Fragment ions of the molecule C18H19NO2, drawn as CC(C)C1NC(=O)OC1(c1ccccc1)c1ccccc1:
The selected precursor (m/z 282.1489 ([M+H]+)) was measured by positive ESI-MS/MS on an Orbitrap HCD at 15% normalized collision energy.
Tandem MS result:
BIG PEAKS, > 30 %	150.055 / 221.133
MID-SIZE PEAKS, 5–30 %	102.055 / 106.065 / 143.086 / 167.086 / 196.112 / 238.159
SMALL PEAKS, ≤ 5 %	91.054
